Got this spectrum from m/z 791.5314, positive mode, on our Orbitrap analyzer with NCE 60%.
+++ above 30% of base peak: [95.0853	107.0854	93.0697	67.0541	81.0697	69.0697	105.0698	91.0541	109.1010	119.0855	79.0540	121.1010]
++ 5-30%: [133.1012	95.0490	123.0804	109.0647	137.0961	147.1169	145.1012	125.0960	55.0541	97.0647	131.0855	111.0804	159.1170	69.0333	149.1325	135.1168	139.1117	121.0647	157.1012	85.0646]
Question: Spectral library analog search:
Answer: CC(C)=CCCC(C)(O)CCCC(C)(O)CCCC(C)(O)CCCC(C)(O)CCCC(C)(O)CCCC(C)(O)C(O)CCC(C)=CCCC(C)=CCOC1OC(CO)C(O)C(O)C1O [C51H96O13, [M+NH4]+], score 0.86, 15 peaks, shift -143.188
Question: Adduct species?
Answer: [M+H]+
Question: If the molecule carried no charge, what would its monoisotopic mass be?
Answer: 790.5231
Question: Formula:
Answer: C45H74O11
Question: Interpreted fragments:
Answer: 107.0854 C8H11+; 95.0853 C7H11+; 93.0697 C7H9+
Question: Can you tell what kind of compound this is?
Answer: Macrolides and analogues
Question: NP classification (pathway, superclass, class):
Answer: Polyketides > Macrolides > Oligomycins
Question: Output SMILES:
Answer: CCC1C=CC=CCC(C)C(O)C(C)(O)C(=O)C(C)C(O)C(C)C(=O)C(C)C(O)C(C)C=CC(=O)OC2C(C)C(CC1)OC1(CCC(C)C(CC(C)O)O1)C2C
Question: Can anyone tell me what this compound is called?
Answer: Oligomycin A
Question: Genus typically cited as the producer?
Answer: Streptomyces
